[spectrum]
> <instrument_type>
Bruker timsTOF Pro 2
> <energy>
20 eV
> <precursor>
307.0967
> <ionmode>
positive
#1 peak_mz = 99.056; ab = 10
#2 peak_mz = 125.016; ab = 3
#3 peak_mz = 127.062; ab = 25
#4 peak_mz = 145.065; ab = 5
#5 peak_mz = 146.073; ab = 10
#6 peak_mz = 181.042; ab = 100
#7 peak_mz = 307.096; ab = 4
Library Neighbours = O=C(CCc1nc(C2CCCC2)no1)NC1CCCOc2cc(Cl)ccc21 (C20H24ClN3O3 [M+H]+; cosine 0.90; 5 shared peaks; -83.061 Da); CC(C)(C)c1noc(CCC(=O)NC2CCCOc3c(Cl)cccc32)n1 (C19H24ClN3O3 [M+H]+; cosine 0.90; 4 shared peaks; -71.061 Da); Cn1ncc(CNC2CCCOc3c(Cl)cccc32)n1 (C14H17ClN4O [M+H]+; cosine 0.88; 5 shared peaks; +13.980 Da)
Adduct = [M+H]+
Neutral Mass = 306.0884
Candidate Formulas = C19H14O4 (+0.7 ppm), C6H17Cl2FN8O (+2.6 ppm), C14H15ClN4O2 (+3.5 ppm), C9H15FN6O3S (-5.3 ppm), C13H16F2O6 (-6.8 ppm); 62 CHNOPSFCl formulas within 10 ppm
Formula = C14H15ClN4O2
Fragments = 181.042 C10H10ClO+; 145.065 C10H9O+; 127.062 C4H7N4O+
Diagnostic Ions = 125.016 = chlorobenzyl
Smiles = O1CCCC(NC(=O)Cn2ccnn2)c2cccc(Cl)c21
